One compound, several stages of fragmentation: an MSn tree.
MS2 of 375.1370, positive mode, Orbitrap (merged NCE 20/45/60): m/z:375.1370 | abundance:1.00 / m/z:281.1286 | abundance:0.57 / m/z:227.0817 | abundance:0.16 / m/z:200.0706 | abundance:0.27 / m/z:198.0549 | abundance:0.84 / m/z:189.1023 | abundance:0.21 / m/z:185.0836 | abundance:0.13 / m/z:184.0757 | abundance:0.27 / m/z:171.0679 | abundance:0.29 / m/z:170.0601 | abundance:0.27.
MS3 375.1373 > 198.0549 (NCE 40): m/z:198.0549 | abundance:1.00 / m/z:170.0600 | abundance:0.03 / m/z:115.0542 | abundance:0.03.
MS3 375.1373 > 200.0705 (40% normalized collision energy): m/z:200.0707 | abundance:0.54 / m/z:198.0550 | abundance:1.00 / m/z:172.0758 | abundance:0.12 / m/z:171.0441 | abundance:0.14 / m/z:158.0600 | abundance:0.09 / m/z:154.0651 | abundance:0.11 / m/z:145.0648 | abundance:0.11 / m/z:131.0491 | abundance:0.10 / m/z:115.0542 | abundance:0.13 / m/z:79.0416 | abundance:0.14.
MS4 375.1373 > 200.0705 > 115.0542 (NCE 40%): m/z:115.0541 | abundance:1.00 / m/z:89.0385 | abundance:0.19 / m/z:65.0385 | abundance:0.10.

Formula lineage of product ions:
C19H23N2O4S+ -(C7H15NO2S)-> C12H8NO2+
C19H23N2O4S+ -(C7H13NO2S)-> C12H10NO2+
Adduct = [M+H]+
Formula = C19H22N2O4S
Smiles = CCS(=O)(=O)C1CCN(C(=O)c2cnccc2Oc2ccccc2)CC1
